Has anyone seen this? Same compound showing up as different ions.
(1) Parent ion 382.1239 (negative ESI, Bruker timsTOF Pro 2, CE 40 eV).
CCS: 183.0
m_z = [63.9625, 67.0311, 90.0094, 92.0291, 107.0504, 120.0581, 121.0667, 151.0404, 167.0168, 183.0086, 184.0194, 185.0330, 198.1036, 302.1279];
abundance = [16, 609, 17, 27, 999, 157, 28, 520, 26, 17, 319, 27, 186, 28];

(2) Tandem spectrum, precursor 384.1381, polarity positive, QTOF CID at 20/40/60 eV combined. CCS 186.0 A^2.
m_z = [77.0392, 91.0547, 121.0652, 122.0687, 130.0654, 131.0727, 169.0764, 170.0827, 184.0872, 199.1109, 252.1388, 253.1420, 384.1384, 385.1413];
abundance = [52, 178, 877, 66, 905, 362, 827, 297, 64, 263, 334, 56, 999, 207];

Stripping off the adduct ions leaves 383.1312 from 382.1239 as [M-H]-; 383.1308 from 384.1381 as [M+H]+.
Identify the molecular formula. C20H21N3O3S. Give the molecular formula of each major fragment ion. from the [M-H]- precursor, 198.1036 C12H12N3-; 120.0581 C6H6N3-; 107.0504 C7H7O-; 67.0311 C3H3N2-. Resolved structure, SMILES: O(C)c1cccc(CS(=O)(=O)N2CC(n3ccnc3)Cc3ccccc32)c1.
